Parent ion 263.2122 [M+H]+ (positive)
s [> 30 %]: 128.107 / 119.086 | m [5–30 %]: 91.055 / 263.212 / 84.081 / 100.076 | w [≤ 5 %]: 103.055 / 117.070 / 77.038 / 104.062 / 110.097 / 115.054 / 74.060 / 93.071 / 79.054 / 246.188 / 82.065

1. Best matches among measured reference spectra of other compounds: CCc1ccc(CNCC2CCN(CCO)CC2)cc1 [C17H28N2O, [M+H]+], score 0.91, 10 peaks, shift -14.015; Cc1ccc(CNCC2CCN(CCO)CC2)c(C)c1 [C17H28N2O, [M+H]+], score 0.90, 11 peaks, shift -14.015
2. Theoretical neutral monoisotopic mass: 262.2045
3. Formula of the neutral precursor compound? C16H26N2O
4. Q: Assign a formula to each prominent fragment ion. 128.107 C7H14NO+, 119.086 C9H11+, 117.070 C9H9+, 103.055 C8H7+, 100.076 C5H10NO+, 91.055 C7H7+, 84.081 C5H10N+, 77.038 C6H5+
5. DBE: 5
6. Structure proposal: Cc1ccc(CNC2CCCN(CCO)C2)c(C)c1
7. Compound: 2-(3-{[(2,4-dimethylphenyl)methyl]amino}piperidin-1-yl)ethan-1-ol
8. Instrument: Bruker timsTOF Pro 2
9. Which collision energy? stepped 20/40/60 eV
10. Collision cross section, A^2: 160.1
